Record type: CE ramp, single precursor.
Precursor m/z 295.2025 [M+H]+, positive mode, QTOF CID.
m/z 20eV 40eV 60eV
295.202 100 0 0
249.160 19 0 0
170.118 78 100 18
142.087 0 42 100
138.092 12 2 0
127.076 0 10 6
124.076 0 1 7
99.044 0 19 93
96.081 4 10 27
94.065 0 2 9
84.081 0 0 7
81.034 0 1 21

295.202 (C16H27N2O3+) rules the low-energy spectrum, and 142.087 (C7H12NO2+) rules the high-energy one.
FRAGMENTS: 249.160 C14H21N2O2+, 170.118 C9H16NO2+, 142.087 C7H12NO2+, 138.092 C8H12NO+, 99.044 C5H7O2+, 96.081 C6H10N+, 81.034 C5H5O+
FORMULA: C16H26N2O3
SMILES: CCOC(=O)C1CCN(Cc2ncc(C(C)(C)C)o2)CC1
